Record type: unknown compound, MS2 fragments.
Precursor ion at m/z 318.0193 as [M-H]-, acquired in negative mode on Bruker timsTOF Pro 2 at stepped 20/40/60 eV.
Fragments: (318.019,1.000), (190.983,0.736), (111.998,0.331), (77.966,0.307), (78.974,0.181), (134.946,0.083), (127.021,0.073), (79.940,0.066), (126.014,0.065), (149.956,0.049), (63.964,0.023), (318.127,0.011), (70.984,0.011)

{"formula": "C11H11F2N3O2S2", "groups": "aniline nitrogen, sulfonamide, benzene ring, thiazole, aryl fluoride", "smiles": "CN(Cc1ccc(F)c(F)c1)c1ncc(S(N)(=O)=O)s1"}
